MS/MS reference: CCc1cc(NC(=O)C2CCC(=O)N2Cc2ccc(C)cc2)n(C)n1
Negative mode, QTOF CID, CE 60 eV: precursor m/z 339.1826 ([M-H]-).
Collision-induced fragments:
**big peaks, > 30 %** 109.065; 124.088 [C6H10N3-]
**mid-size peaks, 5–30 %** 122.073 [C6H8N3-]; 136.051 [C6H6N3O-]; 94.041 [C4H4N3-]
**small peaks, ≤ 5 %** 178.097 [C9H12N3O-]; 152.082 [C7H10N3O-]
CCS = 191.0
